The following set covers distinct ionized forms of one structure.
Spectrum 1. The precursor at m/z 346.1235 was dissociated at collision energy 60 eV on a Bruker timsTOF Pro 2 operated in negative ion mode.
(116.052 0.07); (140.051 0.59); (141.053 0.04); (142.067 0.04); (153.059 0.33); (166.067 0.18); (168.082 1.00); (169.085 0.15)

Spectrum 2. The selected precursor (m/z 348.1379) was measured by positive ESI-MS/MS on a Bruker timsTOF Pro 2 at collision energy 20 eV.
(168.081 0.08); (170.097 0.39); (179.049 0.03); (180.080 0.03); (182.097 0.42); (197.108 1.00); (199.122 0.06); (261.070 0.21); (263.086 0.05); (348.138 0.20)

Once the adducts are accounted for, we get 347.1308 from 346.1235 as [M-H]-; 347.1306 from 348.1379 as [M+H]+.
FORMULA	C17H21N3O3S
FRAGMENTS	from the [M+H]+ precursor, 261.070 C13H13N2O2S+, 197.108 C13H13N2+, 182.097 C13H12N+, 170.097 C12H12N+, 168.081 C12H10N+
SMILES	c1ccc2c(C3=CCN(S(=O)(=O)N4CCOCC4)CC3)c[nH]c2c1
NAME	3-[1-(morpholine-4-sulfonyl)-1,2,3,6-tetrahydropyridin-4-yl]-1H-indole
